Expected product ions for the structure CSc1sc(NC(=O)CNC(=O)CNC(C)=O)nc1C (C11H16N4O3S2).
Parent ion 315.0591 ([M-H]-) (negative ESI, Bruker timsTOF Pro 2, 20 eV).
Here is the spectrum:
315.0588 76 C11H15N4O3S2-
300.0352 100 C10H12N4O3S2-
216.0273 32 C7H10N3OS2-
168.0237 25 C6H6N3OS-
159.0057 40 C5H7N2S2-
155.0464 35 C6H7N2O3-
143.9822 67 C4H4N2S2-
CCS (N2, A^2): 172.1
